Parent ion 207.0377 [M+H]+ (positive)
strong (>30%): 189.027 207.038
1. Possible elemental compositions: C7H5F3N2O2 (+0.5 ppm), C8H9F2O2P (-1.9 ppm), C5H10N4OS2 (+4.0 ppm); 6 CHNOPSFCl formulas within 5 ppm
2. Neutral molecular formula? C7H5F3N2O2
3. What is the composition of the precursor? C7H6F3N2O2+
4. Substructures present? carboxylic acid, pyridine, trifluoromethyl
5. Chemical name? 2-AMINO-4-(TRIFLUOROMETHYL)NICOTINIC ACID
6. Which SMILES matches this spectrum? Nc1nccc(C(F)(F)F)c1C(=O)O
7. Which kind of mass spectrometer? Orbitrap ID-X
8. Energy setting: 20% (normalized)
